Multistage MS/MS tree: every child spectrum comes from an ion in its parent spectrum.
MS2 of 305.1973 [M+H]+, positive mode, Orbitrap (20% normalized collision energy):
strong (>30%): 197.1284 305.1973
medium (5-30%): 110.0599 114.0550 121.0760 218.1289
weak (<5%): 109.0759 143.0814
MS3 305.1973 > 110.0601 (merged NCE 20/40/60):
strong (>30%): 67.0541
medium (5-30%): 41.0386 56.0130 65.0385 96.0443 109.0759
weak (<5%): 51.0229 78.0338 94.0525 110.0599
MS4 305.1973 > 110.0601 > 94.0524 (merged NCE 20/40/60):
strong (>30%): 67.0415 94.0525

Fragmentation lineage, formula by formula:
C16H25N4O2+ -(C10H17N3O)-> C6H8NO+
- Empirical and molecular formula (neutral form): C16H24N4O2
- Inferred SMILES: CN(c1ccccn1)C1CCN(C(=O)N2CCOCC2)CC1
